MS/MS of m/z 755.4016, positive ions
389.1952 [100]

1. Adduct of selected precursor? [2M+Na]+
2. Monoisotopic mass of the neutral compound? 366.2056
3. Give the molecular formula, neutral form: C21H26N4O2
4. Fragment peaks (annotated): 389.1952 C21H26N4NaO2+
5. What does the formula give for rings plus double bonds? 11
6. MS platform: Bruker timsTOF Pro 2
7. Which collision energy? 20/40/60 eV combined
8. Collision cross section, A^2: 281.6
